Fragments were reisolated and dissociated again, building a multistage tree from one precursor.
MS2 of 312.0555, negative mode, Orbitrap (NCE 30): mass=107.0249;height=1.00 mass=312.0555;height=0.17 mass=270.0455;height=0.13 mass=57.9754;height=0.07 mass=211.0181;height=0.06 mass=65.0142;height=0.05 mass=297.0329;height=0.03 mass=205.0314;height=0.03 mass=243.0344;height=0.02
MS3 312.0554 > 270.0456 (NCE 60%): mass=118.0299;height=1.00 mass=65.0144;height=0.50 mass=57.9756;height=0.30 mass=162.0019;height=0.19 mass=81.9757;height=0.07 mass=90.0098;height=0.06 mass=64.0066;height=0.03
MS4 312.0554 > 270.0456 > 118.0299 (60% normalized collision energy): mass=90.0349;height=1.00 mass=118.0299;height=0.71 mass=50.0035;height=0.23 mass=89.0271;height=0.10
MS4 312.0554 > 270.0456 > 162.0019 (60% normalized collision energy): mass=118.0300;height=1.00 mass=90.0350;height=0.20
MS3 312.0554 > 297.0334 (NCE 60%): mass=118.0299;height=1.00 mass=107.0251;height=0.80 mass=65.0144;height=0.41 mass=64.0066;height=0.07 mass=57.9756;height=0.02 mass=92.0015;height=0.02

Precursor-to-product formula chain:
C14H10N5O2S- -(C2H2O)-> C12H8N5OS-
C14H10N5O2S- -(CH3)-> C13H7N5O2S-
ADDUCT: [M-H]-
FORMULA: C14H11N5O2S
SMILES: O(C)c1ccc(-c2nnc3sc(-c4cnoc4C)nn23)cc1
